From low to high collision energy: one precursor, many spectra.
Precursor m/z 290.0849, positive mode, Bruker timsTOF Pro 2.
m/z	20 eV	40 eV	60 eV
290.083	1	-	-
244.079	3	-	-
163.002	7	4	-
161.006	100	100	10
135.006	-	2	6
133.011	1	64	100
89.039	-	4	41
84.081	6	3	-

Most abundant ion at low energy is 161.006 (C9H5OS+); at high energy it is 133.011 (C8H5S+).
Q: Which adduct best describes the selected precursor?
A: [M+H]+
Q: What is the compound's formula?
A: C15H15NO3S
Q: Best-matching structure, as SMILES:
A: O=C(NC1(C(=O)O)CCCC1)c1ccc2sccc2c1
